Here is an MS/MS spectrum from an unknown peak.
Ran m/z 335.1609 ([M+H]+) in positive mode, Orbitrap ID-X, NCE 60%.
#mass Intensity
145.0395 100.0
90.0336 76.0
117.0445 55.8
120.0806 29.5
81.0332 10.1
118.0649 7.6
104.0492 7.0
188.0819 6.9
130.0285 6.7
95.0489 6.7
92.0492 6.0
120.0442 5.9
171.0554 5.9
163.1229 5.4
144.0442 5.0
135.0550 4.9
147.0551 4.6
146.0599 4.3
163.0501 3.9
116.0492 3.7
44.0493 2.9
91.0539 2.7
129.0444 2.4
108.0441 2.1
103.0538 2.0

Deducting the [M+H]+ adduct from the precursor gives 335.1609 - 1.0073 = 334.1536 Da.
Considering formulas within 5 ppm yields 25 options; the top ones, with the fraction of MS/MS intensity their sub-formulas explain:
C18H18N6O -1.8 ppm, 97%
C17H22N2O5 +2.2 ppm, 97%
C10H20ClFN10 -2.6 ppm, 74%
Explained-intensity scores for C18H18N6O and C17H22N2O5 are indistinguishable; the molecular formula is C18H18N6O (-1.8 ppm, RDBE 13).
Product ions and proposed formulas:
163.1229 C10H15N2+, loss of C8H4N4O
130.0285 C8H4NO+, loss of C10H15N5
120.0806 C8H10N+, loss of C10H9N5O
120.0442 C7H6NO+, loss of C11H13N5
118.0649 C8H8N+, loss of C10H11N5O
104.0492 C7H6N+, loss of C11H13N5O
92.0492 C6H6N+, loss of C12H13N5O
90.0336 C6H4N+, loss of C12H15N5O
81.0332 C5H5O+, loss of C13H14N6
Proposed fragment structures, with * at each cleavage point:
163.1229 *N1CCN(c2ccccc2)CC1
92.0492 *N(*)c1ccccc1
90.0336 *N(*)c1ccccc1
Name: (4-phenylpiperazin-1-yl)-[2-(tetrazol-1-yl)phenyl]methanone; Formula: C18H18N6O; SMILES: O=C(c1ccccc1-n1cnnn1)N1CCN(c2ccccc2)CC1
Exact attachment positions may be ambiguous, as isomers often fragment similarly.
